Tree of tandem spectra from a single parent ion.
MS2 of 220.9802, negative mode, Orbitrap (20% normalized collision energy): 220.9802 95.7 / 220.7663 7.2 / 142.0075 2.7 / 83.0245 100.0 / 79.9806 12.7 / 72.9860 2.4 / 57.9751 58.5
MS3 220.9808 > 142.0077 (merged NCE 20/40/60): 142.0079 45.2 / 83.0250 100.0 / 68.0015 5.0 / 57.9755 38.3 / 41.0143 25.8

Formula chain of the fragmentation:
C4H5N4O3S2- -(HNO2S)-> C4H4N3OS-
Adduct	[M-H]-
Formula	C4H6N4O3S2
Smiles	CC(=O)Nc1nnc(S(N)(=O)=O)s1
Name	acetazolamide
